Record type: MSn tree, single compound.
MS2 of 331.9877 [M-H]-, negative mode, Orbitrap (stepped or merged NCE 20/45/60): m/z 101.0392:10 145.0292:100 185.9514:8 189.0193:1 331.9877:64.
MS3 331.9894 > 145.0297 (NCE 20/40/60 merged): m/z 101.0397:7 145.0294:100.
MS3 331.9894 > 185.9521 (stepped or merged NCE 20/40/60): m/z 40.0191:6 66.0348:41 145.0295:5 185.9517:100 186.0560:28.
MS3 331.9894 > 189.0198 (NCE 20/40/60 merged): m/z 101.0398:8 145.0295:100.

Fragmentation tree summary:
C16H8Cl2NO3- -(C7H3Cl2NO)-> C9H5O2-
C16H8Cl2NO3- -(C9H6O2)-> C7H2Cl2NO-
What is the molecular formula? C16H9Cl2NO3. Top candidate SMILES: c1(Cl)cc(Cl)cc(NC(=O)c2cc(=O)c3ccccc3o2)c1.
